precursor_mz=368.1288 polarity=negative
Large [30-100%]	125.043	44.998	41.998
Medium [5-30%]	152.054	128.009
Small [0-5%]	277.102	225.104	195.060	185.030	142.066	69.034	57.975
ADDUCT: [M+HCOO]-
FORMULA: C15H21N3O3S
RDBE: 7
SMILES: NC(=O)C1(O)CCN(C(=O)c2scnc2C2CCCC2)CC1
NAME: 1-(4-cyclopentyl-1,3-thiazole-5-carbonyl)-4-hydroxypiperidine-4-carboxamide
INSTRUMENT: Orbitrap ID-X
COLLISION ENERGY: NCE 60
